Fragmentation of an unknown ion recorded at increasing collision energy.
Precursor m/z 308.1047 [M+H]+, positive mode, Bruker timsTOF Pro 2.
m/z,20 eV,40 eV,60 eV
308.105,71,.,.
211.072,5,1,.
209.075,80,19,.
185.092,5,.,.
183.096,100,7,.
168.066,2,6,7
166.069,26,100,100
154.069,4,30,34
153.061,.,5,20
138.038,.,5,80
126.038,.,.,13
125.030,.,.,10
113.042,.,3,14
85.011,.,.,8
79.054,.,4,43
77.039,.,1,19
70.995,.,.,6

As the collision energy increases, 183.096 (C9H15N2S+) gives way to 166.069 (C9H12NS+) as the dominant ion.
fragments	209.075 C10H13N2OS+; 183.096 C9H15N2S+; 166.069 C9H12NS+; 154.069 C8H12NS+; 153.061 C8H11NS+; 138.038 C7H8NS+; 126.038 C6H8NS+; 125.030 C6H7NS+
formula	C12H16F3N3OS
name	1-[2-(4,5,6,7-tetrahydro-1,3-benzothiazol-2-yl)ethyl]-3-(2,2,2-trifluoroethyl)urea
smiles	C1CCCc2sc(CCNC(=O)NCC(F)(F)F)nc21
